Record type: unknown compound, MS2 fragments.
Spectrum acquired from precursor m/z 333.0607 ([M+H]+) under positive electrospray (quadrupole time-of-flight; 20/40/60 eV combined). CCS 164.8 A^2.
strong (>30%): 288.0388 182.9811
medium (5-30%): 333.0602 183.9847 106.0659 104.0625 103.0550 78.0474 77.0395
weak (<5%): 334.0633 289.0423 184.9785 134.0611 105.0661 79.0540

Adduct [M+H]+ -> M = 333.0607 - 1.0073 = 332.0534 Da
Elemental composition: C16H17BrN2O, +3.0 ppm, RDBE 9.
Sub-formulas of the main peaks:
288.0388 C15H15BrN+, loss of formamide (or NH3 + CO) (CH3NO)
182.9811 C8H8Br+, loss of C8H10N2O
106.0659 C7H8N+, loss of C9H10BrNO
104.0625 C8H8+, loss of C8H10BrN2O
103.0550 C8H7+, loss of C8H11BrN2O
78.0474 C6H6+, loss of C10H12BrN2O
77.0395 C6H5+, loss of C10H13BrN2O; phenyl
Substructure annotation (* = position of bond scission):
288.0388 *C(NCc1cccc(C)c1Br)c1ccccc1
182.9811 *Cc1cccc(C)c1Br
106.0659 *NC(*)c1ccccc1
104.0625 *Cc1cccc(C)c1*
Structure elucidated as Cc1cccc(CNC(C(N)=O)c2ccccc2)c1Br; its formula is C16H17BrN2O.
